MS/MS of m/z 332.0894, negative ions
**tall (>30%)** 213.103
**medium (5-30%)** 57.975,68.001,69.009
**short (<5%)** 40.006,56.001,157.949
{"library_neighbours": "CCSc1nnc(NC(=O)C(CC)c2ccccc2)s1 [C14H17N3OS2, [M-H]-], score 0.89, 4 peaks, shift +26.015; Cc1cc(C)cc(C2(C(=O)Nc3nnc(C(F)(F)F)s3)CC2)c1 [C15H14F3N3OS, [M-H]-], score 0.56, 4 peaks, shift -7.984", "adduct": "[M-H]-", "neutral_mass": "333.0970", "formula": "C16H19N3OS2", "precursor_ion": "C16H18N3OS2-", "smiles": "CCSc1nnc(NC(=O)C2(c3ccccc3)CCCC2)s1", "instrument": "Orbitrap ID-X", "collision_energy": "NCE 60%"}
